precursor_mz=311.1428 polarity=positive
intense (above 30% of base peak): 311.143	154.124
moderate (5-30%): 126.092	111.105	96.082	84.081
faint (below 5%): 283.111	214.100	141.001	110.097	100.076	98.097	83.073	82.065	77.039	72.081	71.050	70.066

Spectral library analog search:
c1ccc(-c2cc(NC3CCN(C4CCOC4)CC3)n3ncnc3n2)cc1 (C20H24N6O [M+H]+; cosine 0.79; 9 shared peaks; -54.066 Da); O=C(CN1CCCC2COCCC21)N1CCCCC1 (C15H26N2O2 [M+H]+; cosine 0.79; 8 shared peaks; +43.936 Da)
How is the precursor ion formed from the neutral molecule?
[M+H]+
What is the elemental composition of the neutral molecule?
C15H22N2O3S
Peak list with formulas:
283.111 C13H19N2O3S+; 154.124 C9H16NO+; 126.092 C7H12NO+; 111.105 C7H13N+; 98.097 C6H12N+; 96.082 C6H10N+; 84.081 C5H10N+; 77.039 C6H5+
RDBE:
6
Which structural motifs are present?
tertiary amine; sulfonamide; benzene ring; piperidine
Predicted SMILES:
O=S(=O)(NC1CCCN(C2CCOC2)C1)c1ccccc1
Which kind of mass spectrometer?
Bruker timsTOF Pro 2
Energy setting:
stepped 20/40/60 eV
CCS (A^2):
173.4
